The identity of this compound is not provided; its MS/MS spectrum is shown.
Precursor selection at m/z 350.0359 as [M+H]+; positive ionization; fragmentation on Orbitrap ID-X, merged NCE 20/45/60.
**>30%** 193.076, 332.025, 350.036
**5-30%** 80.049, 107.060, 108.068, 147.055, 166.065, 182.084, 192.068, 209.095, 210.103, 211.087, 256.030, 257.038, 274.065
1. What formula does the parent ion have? C15H13ClN3O3S+
2. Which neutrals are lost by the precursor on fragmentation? H2O (water) to 332.025
3. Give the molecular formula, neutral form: C15H12ClN3O3S
4. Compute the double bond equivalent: 11
5. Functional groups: amide, aniline nitrogen, sulfonamide, benzene ring
6. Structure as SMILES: c1(NC2=NS(=O)(=O)c3ccccc32)cccc(NC(=O)CCl)c1
